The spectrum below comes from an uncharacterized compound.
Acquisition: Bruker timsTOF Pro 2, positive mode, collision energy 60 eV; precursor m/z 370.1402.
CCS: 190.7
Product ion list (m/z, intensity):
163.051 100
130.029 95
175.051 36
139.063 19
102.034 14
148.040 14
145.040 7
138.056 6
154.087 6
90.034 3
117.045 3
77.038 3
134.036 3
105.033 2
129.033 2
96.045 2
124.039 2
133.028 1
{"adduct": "[M+H]+", "formula": "C19H19N3O5", "smiles": "COc1ccc(OC)c(NC(=O)CCn2[nH]c(=O)c3ccccc3c2=O)c1"}
